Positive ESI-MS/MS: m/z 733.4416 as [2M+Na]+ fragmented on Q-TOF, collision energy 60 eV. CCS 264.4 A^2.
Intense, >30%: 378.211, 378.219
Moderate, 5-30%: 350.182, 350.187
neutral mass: 355.2260
formula: C21H29N3O2
rdbe: 9
